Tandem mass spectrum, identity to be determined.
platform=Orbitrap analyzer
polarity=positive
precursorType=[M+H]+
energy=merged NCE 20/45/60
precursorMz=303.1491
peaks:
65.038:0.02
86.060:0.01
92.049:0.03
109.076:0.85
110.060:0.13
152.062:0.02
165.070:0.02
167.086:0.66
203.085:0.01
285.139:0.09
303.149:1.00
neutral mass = 302.1419
precursor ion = C20H19N2O+
neutral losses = H2O (water) to 285.139
formula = C20H18N2O
groups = amide; benzene ring; pyridine
smiles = c1(NC(=O)Cc2ccc(-c3ccccc3)cc2)ccc(C)cn1
